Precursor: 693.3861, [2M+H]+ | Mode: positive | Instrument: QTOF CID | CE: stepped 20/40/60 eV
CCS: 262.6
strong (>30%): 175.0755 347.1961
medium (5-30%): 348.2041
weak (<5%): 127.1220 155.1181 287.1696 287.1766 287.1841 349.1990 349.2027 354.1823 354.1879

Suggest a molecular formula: C19H26N2O4. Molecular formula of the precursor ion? C38H53N4O8+. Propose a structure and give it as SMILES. CC(CC(=O)O)N1CCN(C(=O)c2cccc3c2OCC3(C)C)CC1.
